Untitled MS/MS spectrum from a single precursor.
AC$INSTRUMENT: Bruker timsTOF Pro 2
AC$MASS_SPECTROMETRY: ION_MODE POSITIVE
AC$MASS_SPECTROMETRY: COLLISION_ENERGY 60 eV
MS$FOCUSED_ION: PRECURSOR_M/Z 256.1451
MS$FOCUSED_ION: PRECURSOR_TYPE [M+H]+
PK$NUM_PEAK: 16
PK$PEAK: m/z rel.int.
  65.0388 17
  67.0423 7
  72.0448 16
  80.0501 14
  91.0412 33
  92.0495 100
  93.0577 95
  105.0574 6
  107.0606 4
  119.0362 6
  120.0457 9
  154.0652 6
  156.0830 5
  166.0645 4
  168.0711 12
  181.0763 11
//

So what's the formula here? C15H17N3O. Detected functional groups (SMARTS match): amide; aniline nitrogen; benzene ring; pyridine. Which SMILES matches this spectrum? CN(C)C(=O)c1ccc(NCc2ccncc2)cc1.
